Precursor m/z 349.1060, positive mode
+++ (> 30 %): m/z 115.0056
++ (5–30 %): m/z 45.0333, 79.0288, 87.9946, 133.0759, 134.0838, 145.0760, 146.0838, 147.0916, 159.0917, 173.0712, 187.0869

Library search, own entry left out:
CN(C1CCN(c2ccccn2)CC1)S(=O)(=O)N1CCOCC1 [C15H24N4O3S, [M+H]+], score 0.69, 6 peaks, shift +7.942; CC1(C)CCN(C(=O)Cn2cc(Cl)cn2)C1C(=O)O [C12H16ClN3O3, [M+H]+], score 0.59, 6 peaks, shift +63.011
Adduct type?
[M+H]+
Molecule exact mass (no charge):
348.0989
Assigned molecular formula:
C16H17ClN4O3
Exercise: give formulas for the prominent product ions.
173.0712 C10H9N2O+, 159.0917 C10H11N2+, 147.0916 C9H11N2+, 146.0838 C9H10N2+, 145.0760 C9H9N2+, 133.0759 C8H9N2+, 115.0056 C4H4ClN2+, 45.0333 C2H5O+
Annotated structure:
n1cc(Cl)cn1CC(=O)Nc1ccc2c(c1)CCN2C(=O)COC
Which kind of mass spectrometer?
Orbitrap ID-X
CE:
NCE 60
